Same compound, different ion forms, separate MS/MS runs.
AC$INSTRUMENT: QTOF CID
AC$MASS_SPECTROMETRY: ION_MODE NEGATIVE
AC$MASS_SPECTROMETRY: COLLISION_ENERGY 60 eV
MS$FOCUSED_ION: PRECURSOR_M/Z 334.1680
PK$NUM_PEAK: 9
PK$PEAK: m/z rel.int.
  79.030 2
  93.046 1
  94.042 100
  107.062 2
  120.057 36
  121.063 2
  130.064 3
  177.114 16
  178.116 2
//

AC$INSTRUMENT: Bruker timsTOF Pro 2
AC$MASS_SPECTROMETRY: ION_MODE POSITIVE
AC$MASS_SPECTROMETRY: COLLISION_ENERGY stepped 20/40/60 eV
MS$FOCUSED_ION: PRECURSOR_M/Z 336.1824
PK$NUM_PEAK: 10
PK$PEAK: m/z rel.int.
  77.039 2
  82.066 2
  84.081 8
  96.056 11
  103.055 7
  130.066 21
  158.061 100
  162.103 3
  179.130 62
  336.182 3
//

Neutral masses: 335.1753 from 334.1680 as [M-H]-; 335.1751 from 336.1824 as [M+H]+.
1. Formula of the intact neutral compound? C19H21N5O
2. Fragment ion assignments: from the [M+H]+ precursor, 179.130 C9H15N4+, 158.061 C10H8NO+, 130.066 C9H8N+, 96.056 C4H6N3+, 84.081 C5H10N+
3. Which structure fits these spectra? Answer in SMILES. Cc1[nH]c2ccccc2c1C(=O)N1CCC(Nc2cccnn2)CC1
